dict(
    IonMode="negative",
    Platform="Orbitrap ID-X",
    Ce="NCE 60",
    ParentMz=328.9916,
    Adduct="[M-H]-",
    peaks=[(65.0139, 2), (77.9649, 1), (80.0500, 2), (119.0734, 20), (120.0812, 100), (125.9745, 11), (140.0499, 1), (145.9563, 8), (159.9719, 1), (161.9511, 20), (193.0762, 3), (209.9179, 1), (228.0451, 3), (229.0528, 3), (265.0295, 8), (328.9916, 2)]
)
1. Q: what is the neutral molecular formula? C13H12Cl2N2O2S
2. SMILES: Cc1cc(C)cc(NS(=O)(=O)c2cnc(Cl)c(Cl)c2)c1
